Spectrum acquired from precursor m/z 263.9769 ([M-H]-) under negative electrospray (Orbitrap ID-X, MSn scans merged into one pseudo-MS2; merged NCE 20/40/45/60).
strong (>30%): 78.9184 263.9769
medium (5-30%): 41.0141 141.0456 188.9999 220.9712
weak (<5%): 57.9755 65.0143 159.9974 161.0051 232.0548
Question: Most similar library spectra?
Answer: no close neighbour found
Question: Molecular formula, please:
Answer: C10H8BrN3O
Question: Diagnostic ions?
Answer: 78.9184 = bromide
Question: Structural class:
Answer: Diazines / Pyrimidines and pyrimidine derivatives
Question: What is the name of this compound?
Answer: 2-amino-5-bromo-6-phenylpyrimidin-4-ol
Question: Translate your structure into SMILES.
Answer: c1ccccc1-c1[nH]c(N)nc(=O)c1Br
